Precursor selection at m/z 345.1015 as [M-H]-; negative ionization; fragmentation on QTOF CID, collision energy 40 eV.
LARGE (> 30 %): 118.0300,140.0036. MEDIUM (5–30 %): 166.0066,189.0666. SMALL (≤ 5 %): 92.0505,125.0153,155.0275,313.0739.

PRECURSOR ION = C18H18ClN2O3-
FRAGMENTS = 189.0666 C10H9N2O2-, 166.0066 C8H5ClNO-, 155.0275 C8H8ClO-, 140.0036 C7H5ClO-, 118.0300 C7H4NO-
FORMULA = C18H19ClN2O3
GROUPS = amide, methoxy, benzene ring, aryl chloride
SMILES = c1cc(Cl)cc(CC(=O)Nc2cccc(C(=O)NCC)c2)c1OC
